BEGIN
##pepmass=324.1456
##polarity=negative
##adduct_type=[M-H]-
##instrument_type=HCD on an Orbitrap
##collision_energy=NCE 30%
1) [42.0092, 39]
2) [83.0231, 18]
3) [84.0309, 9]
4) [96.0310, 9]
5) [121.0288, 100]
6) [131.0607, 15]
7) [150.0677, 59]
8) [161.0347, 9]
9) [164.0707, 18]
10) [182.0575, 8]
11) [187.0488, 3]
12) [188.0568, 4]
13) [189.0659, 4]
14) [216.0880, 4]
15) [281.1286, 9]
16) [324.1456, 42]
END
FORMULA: C17H19N5O2
SMILES: CCOc1cccc(CNc2nn[nH]n2)c1OCc1ccccc1
